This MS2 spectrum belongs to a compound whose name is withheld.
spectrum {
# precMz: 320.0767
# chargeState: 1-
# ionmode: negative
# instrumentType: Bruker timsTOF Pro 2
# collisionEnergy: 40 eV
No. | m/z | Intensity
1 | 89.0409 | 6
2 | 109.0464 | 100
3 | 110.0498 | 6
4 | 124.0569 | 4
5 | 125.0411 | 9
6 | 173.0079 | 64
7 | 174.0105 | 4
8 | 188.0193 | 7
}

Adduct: [M-H]-
Neutral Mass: 321.0835
Precursor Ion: C16H15FNO3S-
Formula: C16H16FNO3S
Rdbe: 9
Groups: alcohol, sulfonamide, benzene ring, aryl fluoride
Smiles: Cc1cc(F)cc(S(=O)(=O)NC2c3ccccc3CC2O)c1
